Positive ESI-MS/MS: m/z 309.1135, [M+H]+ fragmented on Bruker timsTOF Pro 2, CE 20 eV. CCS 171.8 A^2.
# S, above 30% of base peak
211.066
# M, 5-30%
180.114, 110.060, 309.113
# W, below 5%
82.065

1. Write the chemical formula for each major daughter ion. 211.066 C8H11N4OS+, 180.114 C9H14N3O+, 110.060 C6H8NO+
2. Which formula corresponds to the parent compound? C12H16N6O2S
3. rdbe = 8
4. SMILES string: C1CCC(c2noc(CC)n2)N1CC(=O)Nc1nncs1
